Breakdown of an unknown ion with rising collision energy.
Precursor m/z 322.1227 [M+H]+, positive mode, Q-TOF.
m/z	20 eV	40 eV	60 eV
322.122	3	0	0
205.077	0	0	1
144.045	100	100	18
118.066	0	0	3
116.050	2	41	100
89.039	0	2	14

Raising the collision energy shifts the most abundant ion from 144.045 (C9H6NO+) to 116.050 (C8H6N+).
Identify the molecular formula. C15H19N3O3S
Compound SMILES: CCS(=O)(=O)N1CCN(C(=O)c2ccc3[nH]ccc3c2)CC1
